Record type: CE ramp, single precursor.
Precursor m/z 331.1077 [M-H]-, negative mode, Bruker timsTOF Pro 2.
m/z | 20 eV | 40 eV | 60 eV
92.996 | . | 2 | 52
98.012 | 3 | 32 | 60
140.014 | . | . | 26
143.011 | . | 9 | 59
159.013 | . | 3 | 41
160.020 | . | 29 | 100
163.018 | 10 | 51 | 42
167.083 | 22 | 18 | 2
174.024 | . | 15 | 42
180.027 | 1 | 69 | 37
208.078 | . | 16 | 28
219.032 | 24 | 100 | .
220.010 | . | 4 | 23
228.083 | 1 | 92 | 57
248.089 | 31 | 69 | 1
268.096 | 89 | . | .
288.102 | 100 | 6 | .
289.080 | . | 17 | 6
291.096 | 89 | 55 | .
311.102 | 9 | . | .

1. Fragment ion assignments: 291.096 C15H13F2N2O2-, 288.102 C14H14F4NO-, 268.096 C14H13F3NO-, 248.089 C14H12F2NO-, 228.083 C14H11FNO-, 219.032 C9H5F4NO-, 167.083 C8H11N2O2-, 163.018 C7H3F4-
2. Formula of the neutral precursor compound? C15H16F4N2O2
3. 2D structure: C(F)(F)(F)c1cc(C(=O)N(CC(N)=O)C2CCCC2)ccc1F
